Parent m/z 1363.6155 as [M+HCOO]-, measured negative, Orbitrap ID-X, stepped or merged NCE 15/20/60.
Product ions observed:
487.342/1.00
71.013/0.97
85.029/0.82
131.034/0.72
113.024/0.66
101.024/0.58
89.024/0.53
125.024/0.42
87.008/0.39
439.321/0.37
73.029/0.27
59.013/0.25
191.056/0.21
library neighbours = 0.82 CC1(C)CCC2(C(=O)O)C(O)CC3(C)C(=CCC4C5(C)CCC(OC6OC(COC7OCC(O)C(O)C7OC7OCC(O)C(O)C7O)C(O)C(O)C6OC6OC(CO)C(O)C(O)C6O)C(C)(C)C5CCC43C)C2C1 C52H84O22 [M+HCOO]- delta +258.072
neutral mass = 1318.6194
formula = C63H98O29
class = Lipids and lipid-like molecules / Prenol lipids
np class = Terpenoids > Triterpenoids > Oleanane triterpenoids
smiles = CC1OC(OC2C(OC(=O)C34C=CC5(C)C(=CCC6C7(C)CC(O)C(OC8OC(CO)C(O)C(O)C8OC8OCC(OC(=O)CC(C)(O)CC(=O)O)C(O)C8O)C(C)(C)C7CCC65C)C3CC(C)(C)CC4)OCC(O)C2OC2OCC(O)C(O)C2O)C(O)C(O)C1O
name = Tubeimoside 1
reported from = Bolbostemma paniculatum
